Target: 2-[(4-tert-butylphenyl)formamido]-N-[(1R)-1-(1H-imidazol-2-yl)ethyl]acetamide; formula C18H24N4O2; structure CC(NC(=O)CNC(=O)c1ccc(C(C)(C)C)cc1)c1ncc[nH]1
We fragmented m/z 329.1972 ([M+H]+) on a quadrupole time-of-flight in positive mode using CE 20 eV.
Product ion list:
95.0608	45	C5H7N2+
112.0873	55	C5H10N3+
161.0959	22	C11H13O+
217.1353	8	C13H17N2O+
218.1187	29	C13H16NO2+
329.1976	100	C18H25N4O2+
CCS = 189.0
